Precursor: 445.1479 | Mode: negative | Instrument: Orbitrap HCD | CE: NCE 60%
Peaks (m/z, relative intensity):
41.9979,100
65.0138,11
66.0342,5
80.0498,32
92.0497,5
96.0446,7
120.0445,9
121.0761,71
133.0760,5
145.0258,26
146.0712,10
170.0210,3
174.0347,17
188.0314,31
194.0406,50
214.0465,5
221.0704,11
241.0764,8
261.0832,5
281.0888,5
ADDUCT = [M-H]-
NEUTRAL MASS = 446.1566
PRECURSOR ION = C22H20F3N4O3-
FRAGMENTS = 146.0712 C8H8N3-; 145.0258 C7H4F3-; 121.0761 C7H9N2-; 120.0445 C7H6NO-; 96.0446 C5H6NO-; 80.0498 C5H6N-; 65.0138 C3HN2-; 41.9979 CNO-
DIAGNOSTIC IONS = 41.9979 = cyanate
FORMULA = C22H21F3N4O3
RDBE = 13
GROUPS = amide, benzene ring, piperidine, furan, pyrazole, trifluoromethyl
SMILES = O=C(NCc1ccco1)c1cc(C2CCN(C(=O)c3cccc(C(F)(F)F)c3)CC2)[nH]n1
